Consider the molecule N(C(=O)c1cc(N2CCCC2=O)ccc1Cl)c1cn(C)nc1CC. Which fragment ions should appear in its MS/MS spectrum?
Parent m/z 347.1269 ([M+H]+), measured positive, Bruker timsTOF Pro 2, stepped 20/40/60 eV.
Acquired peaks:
347.129 | 999 (C17H20ClN4O2+); 222.032 | 868 (C11H9ClNO2+); 194.037 | 460 (C10H9ClNO+); 166.006 | 125 (C8H5ClNO+); 138.011 | 97 (C7H5ClN+); 130.065 | 84 (C9H8N+); 131.073 | 63 (C9H9N+); 139.015 | 62
